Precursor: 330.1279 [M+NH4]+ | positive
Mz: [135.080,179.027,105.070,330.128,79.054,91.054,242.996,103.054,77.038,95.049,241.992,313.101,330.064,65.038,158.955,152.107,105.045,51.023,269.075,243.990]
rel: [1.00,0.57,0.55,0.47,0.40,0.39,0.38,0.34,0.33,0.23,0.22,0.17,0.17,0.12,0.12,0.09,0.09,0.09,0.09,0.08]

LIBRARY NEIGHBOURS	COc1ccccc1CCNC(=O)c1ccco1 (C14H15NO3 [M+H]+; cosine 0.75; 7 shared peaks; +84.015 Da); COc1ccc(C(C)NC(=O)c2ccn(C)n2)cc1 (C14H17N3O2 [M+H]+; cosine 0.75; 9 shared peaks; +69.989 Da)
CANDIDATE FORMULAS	C12H19F2O5P (+0.8 ppm), C14H17FN2O3S (-1.0 ppm), C8H16F4N2O6 (-1.2 ppm), C17H16N2O2S (+2.6 ppm), C16H18ClFO3 (+3.9 ppm); 27 CHNOPSFCl formulas within 5 ppm
FORMULA	C17H16N2O2S
RDBE	11
SMILES	Cc1ccccc1NC(=O)NCc1ccc(-c2cccs2)o1
INSTRUMENT	Orbitrap ID-X, MSn scans merged into one pseudo-MS2
COLLISION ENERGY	stepped or merged NCE 20/30/40/60
